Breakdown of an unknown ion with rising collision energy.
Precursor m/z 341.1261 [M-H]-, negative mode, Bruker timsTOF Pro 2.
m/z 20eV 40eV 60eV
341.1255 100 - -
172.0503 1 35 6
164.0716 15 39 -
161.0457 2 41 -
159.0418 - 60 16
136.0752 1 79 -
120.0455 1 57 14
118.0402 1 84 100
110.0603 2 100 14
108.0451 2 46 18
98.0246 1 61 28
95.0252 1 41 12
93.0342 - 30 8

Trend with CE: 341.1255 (C17H17N4O4-) dominant early, 118.0402 (C6H4N3-) dominant late.
Which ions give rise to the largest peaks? 172.0503 C9H6N3O-, 164.0716 C9H10NO2-, 136.0752 C8H10NO-, 120.0455 C7H6NO-, 118.0402 C6H4N3-, 110.0603 C6H8NO-, 108.0451 C6H6NO-, 98.0246 C4H4NO2-. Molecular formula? C17H18N4O4. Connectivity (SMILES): O=C(CCc1nc(-c2ccccn2)no1)NC(CCO)c1ccco1.
